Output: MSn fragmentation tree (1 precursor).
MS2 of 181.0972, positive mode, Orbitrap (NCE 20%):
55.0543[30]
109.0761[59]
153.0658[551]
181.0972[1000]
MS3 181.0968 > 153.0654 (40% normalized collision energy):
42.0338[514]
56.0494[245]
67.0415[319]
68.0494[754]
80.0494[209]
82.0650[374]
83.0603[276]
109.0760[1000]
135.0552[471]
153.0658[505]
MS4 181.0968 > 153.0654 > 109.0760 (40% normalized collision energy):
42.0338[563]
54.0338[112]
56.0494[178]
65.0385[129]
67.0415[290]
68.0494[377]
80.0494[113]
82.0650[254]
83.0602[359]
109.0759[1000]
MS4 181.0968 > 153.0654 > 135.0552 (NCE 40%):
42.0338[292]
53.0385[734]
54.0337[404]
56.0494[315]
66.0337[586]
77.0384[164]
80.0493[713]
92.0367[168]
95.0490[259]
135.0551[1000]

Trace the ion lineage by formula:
C9H13N2O2+ -(C2H4)-> C7H9N2O2+ -(CO2)-> C6H9N2+
C9H13N2O2+ -(C2H4)-> C7H9N2O2+ -(H2O)-> C7H7N2O+
State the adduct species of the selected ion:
[M+H]+
From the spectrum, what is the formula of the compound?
C9H12N2O2
Compound:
5-Cyclobutyl-1-methyl-1H-pyrazole-4-carboxylic acid
Structure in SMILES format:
Cn1ncc(C(=O)O)c1C1CCC1
